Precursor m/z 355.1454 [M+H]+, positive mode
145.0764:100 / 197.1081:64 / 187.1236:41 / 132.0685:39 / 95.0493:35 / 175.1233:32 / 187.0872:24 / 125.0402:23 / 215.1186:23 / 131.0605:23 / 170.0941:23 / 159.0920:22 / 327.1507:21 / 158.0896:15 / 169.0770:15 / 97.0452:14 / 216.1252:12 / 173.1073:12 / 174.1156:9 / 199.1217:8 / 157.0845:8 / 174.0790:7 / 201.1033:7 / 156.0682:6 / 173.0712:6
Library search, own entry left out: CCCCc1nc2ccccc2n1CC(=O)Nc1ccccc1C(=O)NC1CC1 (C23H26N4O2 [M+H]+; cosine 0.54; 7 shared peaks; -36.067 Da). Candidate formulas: C20H19FN2O3 (+0.4 ppm), C10H20F2N8O2S (-4.7 ppm), C15H28ClO5P (+5.2 ppm); 75 CHNOPSFCl formulas within 10 ppm. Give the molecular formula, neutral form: C20H19FN2O3. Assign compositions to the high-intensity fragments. 145.0764 C9H9N2+; 132.0685 C8H8N2+; 95.0493 C6H7O+. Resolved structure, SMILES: O=C(COc1ccccc1F)N1c2ccccc2NC(=O)C12CCCC2. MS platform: Bruker timsTOF Pro 2. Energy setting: 40 eV. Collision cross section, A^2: 180.2.
